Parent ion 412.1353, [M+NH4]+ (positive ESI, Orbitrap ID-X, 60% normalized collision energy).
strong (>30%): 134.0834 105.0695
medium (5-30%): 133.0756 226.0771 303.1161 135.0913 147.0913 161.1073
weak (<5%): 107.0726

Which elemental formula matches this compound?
C18H22N2O4S2
Structure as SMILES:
Cc1ccc(N2CCCS2(=O)=O)cc1NS(=O)(=O)CCc1ccccc1
